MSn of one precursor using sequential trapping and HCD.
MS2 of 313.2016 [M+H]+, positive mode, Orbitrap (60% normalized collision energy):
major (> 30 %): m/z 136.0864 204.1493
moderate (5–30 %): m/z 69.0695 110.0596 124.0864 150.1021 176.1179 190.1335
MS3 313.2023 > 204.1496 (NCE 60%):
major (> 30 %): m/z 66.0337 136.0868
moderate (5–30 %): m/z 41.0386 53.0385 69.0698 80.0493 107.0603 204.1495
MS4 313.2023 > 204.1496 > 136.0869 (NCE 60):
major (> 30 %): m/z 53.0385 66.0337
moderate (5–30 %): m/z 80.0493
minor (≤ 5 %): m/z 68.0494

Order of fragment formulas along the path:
C18H25N4O+ -(C6H7NO)-> C12H18N3+ -(C5H8)-> C7H10N3+
Based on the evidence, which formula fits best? C18H24N4O. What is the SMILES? Cc1cc(OCC2CCN(c3ncnc(C)c3C)CC2)ccn1.
